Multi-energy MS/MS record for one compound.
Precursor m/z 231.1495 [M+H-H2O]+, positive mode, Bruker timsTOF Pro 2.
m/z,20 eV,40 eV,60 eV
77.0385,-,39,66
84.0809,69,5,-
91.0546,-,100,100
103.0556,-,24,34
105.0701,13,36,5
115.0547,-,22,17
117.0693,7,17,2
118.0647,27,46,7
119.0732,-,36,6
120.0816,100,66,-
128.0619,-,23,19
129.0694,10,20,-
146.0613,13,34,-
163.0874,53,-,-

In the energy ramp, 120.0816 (C8H10N+) starts as the base peak and 91.0546 (C7H7+) ends as it.
- Product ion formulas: 163.0874 C9H11N2O+; 146.0613 C9H8NO+; 120.0816 C8H10N+; 119.0732 C8H9N+; 118.0647 C8H8N+; 105.0701 C8H9+; 103.0556 C8H7+; 91.0546 C7H7+
- Suggest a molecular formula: C14H20N2O2
- Structural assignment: CC1CC(NC(=O)NCc2cccc(CO)c2)C1
